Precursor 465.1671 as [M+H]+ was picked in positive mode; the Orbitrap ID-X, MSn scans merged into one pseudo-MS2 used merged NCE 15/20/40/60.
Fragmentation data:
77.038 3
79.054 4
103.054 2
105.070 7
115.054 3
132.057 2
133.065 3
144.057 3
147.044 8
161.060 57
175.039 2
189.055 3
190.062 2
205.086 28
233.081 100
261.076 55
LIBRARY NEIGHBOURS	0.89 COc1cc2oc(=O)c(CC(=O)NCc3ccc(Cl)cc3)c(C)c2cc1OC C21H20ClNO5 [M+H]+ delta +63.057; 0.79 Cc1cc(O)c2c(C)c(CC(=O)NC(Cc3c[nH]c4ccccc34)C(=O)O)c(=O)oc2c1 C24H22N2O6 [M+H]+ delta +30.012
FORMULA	C25H24N2O7
FRAGMENTS	261.076 C14H13O5+; 233.081 C13H13O4+; 161.060 C10H9O2+
DIAGNOSTIC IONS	77.038 = phenyl
CLASS	Organic acids and derivatives > Carboxylic acids and derivatives
SMILES	COc1cc2oc(=O)c(CC(=O)NC(Cc3c[nH]c4ccccc34)C(=O)O)c(C)c2cc1OC
